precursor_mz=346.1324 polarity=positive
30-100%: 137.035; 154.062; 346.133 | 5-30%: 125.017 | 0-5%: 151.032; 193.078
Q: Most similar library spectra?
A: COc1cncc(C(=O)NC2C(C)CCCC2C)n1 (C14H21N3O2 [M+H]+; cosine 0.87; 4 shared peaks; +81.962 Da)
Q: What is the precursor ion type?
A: [M+H]+
Q: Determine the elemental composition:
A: C18H20ClN3O2
Q: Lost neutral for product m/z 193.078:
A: C6H7N3O2
Q: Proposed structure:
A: C1(c2cccc(Cl)c2)CCCC(NC(=O)c2cc3n(n2)CCO3)C1
Q: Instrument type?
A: Bruker timsTOF Pro 2
Q: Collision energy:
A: 20 eV
Q: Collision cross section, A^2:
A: 180.1
